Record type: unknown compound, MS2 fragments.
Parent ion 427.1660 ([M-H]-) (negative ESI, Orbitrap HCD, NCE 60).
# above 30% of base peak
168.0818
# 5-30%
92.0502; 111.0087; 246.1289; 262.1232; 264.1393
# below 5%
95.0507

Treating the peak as [M-H]- leaves a neutral of 427.1660 + 1.0073 = 428.1733 Da.
A 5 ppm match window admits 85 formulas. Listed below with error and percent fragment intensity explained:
C16H22F2N8O4 +0.2 ppm, 100%
C26H24N2O4 -0.8 ppm, 100%
C21H25ClN6O2 +1.2 ppm, 100%
C20H25N6O3P +1.6 ppm, 100%
Rather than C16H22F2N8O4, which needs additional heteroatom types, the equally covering C26H24N2O4 is selected (-0.8 ppm, RDBE 16).
What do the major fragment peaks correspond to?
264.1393 C18H18NO-, loss of C8H5NO3
262.1232 C18H16NO-, loss of C8H7NO3
246.1289 C18H16N-, loss of C8H7NO4
168.0818 C12H10N-, loss of C14H13NO4
92.0502 C6H6N-, loss of C20H17NO4
Which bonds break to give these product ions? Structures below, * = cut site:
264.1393 *Nc1ccc(-c2ccc(C(=O)C3CCCC3*)cc2)cc1
262.1232 *Nc1ccc(-c2ccc(C(=O)C3CCCC3*)cc2)cc1
168.0818 *Nc1ccc(-c2ccc(*)cc2)cc1
92.0502 *Nc1ccccc1
Match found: C26H24N2O4 / O=C(Nc1ccccc1)Nc1ccc(-c2ccc(C(=O)C3CCCC3C(=O)O)cc2)cc1
